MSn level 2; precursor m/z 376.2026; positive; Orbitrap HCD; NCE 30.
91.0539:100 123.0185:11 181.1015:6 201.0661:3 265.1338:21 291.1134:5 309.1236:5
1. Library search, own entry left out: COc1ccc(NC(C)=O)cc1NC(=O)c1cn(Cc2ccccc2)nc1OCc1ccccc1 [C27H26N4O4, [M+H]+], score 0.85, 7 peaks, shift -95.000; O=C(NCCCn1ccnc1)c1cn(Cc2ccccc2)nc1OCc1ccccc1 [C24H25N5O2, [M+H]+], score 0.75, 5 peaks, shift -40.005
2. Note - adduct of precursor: [M+H]+
3. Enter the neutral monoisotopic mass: 375.1947
4. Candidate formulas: C16H25N9S (-0.1 ppm), C23H25N3O2 (+1.7 ppm), C15H26F5N3O2 (+2.1 ppm), C14H32Cl2FN5O (-3.9 ppm); 30 CHNOPSFCl formulas within 5 ppm
5. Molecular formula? C23H25N3O2
6. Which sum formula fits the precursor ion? C23H26N3O2+
7. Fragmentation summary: 291.1134 C18H15N2O2+; 265.1338 C17H17N2O+; 91.0539 C7H7+
8. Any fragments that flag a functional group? 91.0539 = benzyl/tropylium
9. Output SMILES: O=C(NC1CCCC1)c1cn(Cc2ccccc2)nc1OCc1ccccc1
